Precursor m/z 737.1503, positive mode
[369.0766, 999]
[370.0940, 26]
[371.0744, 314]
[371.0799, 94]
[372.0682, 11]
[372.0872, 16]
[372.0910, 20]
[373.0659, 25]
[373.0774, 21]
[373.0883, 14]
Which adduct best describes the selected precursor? [2M+H]+. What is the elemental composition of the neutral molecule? C15H17ClN4O3S. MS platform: Bruker timsTOF Pro 2. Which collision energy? 20 eV. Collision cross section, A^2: 250.7.
